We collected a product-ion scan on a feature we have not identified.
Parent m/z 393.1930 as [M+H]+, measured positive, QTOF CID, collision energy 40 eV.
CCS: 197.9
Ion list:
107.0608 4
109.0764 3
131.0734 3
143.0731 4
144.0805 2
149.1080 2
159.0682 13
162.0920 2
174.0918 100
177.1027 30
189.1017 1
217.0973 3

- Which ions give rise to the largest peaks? 217.0973 C12H13N2O2+, 177.1027 C10H13N2O+, 174.0918 C11H12NO+, 143.0731 C10H9N+, 107.0608 C6H7N2+
- How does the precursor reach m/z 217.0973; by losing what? C10H12N2O
- Top-ranked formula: C22H24N4O3
- What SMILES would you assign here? COc1ccc2[nH]cc(CCNC(=O)Nc3ccc(NC(=O)C4CC4)cc3)c2c1
